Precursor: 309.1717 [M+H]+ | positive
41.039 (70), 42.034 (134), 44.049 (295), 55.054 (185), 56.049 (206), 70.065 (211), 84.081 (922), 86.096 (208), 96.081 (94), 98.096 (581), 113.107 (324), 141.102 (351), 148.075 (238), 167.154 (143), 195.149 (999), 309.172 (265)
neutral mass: 308.1649
candidate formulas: C15H29FOS2 (+0.1 ppm), C10H22ClFN8 (+1.4 ppm), C15H21FN4O2 (-1.4 ppm), C16H25N2O2P (-3.1 ppm), C17H25ClN2O (-3.6 ppm); 13 CHNOPSFCl formulas within 5 ppm
formula: C15H21FN4O2
diagnostic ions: 84.081 = tetrahydropyridinium (piperidine type)
smiles: O=C1NCCCCC1N1CCC(Oc2ncc(F)cn2)CC1
instrument: Orbitrap ID-X, MSn scans merged into one pseudo-MS2
collision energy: NCE 20/30/40/60 merged
